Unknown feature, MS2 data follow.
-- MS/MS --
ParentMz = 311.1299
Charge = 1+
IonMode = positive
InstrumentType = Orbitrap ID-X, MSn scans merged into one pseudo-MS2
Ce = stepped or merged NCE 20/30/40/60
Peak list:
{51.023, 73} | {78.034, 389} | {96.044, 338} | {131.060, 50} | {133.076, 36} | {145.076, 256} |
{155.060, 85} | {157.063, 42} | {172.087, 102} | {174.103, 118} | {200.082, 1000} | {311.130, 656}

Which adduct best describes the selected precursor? [M+H]+
Chemical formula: C17H15FN4O
What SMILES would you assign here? CCc1c(C(=O)Nc2cccc(F)c2)cnn1-c1ccccn1
